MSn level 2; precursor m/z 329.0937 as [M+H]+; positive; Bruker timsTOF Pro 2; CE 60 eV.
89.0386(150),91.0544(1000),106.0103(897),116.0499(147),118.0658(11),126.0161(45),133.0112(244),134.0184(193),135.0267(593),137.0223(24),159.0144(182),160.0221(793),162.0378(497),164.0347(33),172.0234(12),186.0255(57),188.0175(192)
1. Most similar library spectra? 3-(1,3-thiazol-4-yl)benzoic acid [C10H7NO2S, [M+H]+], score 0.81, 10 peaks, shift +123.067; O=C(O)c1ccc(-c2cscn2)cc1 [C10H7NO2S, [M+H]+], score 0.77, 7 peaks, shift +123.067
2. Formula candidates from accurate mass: C15H15F3N2OS (+2.1 ppm), C14H26Cl2S2 (+3.4 ppm), C13H19ClF2O5 (-7.6 ppm), C17H14ClFN4 (-8.2 ppm), C12H11F3N6O2 (-9.6 ppm); 80 CHNOPSFCl formulas within 10 ppm
3. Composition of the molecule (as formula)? C15H15F3N2OS
4. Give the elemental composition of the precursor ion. C15H16F3N2OS+
5. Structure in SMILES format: c1(-c2cscn2)ccc(C(=O)N(CC(F)(F)F)C(C)C)cc1
